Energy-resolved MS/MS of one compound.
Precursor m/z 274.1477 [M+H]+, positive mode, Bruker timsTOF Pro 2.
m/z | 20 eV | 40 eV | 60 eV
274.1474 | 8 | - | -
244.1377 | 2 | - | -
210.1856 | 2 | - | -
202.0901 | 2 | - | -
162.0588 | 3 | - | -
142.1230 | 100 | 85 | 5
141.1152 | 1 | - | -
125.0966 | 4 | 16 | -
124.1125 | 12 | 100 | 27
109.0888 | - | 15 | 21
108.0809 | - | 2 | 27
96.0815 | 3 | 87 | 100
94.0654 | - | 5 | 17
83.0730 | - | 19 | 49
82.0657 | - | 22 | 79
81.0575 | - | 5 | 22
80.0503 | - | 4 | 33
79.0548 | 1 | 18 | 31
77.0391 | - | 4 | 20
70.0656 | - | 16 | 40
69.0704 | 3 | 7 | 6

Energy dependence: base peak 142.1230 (C8H16NO+) at low CE -> 96.0815 (C6H10N+) at high CE.
{"fragments": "142.1230 C8H16NO+; 125.0966 C8H13O+; 124.1125 C8H14N+; 109.0888 C7H11N+; 108.0809 C7H10N+; 96.0815 C6H10N+; 94.0654 C6H8N+; 83.0730 C5H9N+", "formula": "C13H23NO3S", "smiles": "O=S(=O)(CC1CCC1)N1CCCC1C1CCCO1"}
